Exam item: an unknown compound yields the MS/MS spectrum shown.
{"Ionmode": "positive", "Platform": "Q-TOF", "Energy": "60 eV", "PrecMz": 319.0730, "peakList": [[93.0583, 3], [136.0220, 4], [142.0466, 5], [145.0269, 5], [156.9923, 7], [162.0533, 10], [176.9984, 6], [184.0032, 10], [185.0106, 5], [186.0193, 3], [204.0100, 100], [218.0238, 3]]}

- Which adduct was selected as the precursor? [M+H]+
- Annotate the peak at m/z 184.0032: C8H4F2NS+
- Chemical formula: C13H13F3N2O2S
- Functional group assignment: amide, methoxy, nitrile, thioether, benzene ring, trifluoromethyl
- Assigned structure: COCC(=O)Nc1cc(C(F)(F)F)ccc1SCCC#N
